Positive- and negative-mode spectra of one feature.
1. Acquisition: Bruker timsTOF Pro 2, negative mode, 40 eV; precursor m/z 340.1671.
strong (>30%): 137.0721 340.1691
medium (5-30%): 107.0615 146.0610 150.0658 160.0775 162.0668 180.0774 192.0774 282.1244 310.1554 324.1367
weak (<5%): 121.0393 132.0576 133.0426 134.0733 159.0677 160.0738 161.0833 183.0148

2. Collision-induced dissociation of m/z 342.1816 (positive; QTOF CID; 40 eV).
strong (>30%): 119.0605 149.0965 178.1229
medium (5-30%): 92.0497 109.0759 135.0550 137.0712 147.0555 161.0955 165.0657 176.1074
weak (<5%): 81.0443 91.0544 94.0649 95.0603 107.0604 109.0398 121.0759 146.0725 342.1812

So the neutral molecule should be 341.1744 from 340.1671 as [M-H]-, 341.1743 from 342.1816 as [M+H]+.
Formula	C19H23N3O3
Fragments	from the [M+H]+ precursor, 178.1229 C11H16NO+; 149.0965 C10H13O+; 147.0555 C8H7N2O+; 137.0712 C7H9N2O+; 119.0605 C7H7N2+
Smiles	COc1ccc2c(c1)CCN(C(=O)c1c[nH]nc1C1CCOC1)CC2
